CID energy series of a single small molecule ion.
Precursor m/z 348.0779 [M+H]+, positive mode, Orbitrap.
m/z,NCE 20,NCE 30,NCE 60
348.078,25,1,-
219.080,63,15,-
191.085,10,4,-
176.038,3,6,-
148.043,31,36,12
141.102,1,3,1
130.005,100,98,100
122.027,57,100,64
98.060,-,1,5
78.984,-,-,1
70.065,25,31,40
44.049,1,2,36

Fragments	219.080 C8H15N2O3S+, 191.085 C7H15N2O2S+, 130.005 C5H5ClNO+, 122.027 C3H8NO2S+, 70.065 C4H8N+, 44.049 C2H6N+
Formula	C13H18ClN3O4S
Smiles	C1CC(Oc2ccncc2Cl)CN1C(=O)CN(C)S(C)(=O)=O
